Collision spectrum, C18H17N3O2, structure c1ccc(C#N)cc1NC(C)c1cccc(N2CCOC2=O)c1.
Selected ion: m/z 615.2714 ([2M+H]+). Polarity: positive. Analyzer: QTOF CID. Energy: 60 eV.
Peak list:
117.0575(3) "C8H7N+"
118.0656(17) "C8H8N+"
131.0733(5) "C9H9N+"
144.0817(2) "C10H10N+"
146.0973(16) "C10H12N+"
172.0765(2) "C11H10NO+"
190.0870(100) "C11H12NO2+"
CCS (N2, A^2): 240.9
